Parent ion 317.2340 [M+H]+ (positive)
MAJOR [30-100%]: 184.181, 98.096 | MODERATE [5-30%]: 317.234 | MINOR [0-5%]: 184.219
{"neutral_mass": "316.2263", "formula": "C18H28N4O", "rdbe": "7", "smiles": "CN1CCCC(N2CCN(C(=O)NCc3ccccc3)CC2)C1", "instrument": "Orbitrap ID-X", "collision_energy": "NCE 20"}
